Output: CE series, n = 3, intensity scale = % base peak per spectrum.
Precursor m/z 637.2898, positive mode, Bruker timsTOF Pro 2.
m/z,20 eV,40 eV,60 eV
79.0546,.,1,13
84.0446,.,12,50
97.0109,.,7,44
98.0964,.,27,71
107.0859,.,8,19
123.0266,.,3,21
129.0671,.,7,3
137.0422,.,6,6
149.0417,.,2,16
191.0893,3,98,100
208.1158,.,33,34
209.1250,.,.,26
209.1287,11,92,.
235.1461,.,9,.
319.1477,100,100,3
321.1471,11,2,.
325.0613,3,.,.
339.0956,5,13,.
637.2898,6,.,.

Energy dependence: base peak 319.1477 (C17H23N2O2S+) at low CE -> 191.0893 (C12H15S+) at high CE.
1. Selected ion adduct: [2M+H]+
2. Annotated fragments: 319.1477 C17H23N2O2S+; 209.1287 C11H17N2O2+; 208.1158 C12H18NS+; 191.0893 C12H15S+; 149.0417 C9H9S+; 123.0266 C7H7S+; 107.0859 C8H11+; 98.0964 C6H12N+
3. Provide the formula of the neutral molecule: C17H22N2O2S
4. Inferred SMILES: N1(C(=O)C2CCC(=O)N2)CCCCCC1C=Cc1cccs1
